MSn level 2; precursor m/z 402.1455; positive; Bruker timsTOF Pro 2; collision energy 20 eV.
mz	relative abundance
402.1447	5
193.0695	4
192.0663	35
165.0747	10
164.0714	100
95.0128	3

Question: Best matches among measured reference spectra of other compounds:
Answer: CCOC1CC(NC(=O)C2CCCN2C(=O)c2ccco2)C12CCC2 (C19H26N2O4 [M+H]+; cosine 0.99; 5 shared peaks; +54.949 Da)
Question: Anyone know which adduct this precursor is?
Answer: [M+H]+
Question: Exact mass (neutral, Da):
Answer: 401.1376
Question: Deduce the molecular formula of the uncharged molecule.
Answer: C23H19N3O4
Question: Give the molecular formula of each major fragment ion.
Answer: 192.0663 C10H10NO3+; 164.0714 C9H10NO2+; 95.0128 C5H3O2+
Question: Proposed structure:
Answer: O=C(Nc1ccc(-c2nc3ccccc3o2)cc1)C1CCCN1C(=O)c1ccco1
